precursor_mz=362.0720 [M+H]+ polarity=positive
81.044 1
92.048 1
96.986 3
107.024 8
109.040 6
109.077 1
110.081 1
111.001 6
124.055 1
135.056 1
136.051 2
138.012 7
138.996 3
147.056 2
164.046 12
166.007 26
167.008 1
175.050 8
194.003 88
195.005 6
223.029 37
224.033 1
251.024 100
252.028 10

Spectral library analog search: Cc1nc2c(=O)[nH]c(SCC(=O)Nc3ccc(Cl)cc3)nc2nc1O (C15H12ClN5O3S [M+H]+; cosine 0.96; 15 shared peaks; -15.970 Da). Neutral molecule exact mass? 361.0645. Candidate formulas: C8H17F5N3O3PS (-0.3 ppm), C15H12FN5O3S (+0.7 ppm), C14H11N5O7 (-3.1 ppm); 121 CHNOPSFCl formulas within 10 ppm. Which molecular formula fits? C15H12FN5O3S. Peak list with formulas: 251.024 C9H7N4O3S+. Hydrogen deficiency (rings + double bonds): 12. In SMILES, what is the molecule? Cc1nc2c(=O)[nH]c(SCC(=O)Nc3ccc(F)cc3)nc2nc1O. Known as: N-(4-fluorophenyl)-2-[(7-hydroxy-6-methyl-4-oxo-3,4-dihydropteridin-2-yl)sulfanyl]acetamide. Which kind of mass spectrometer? Bruker timsTOF Pro 2. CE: 20/40/60 eV combined. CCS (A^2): 184.8.
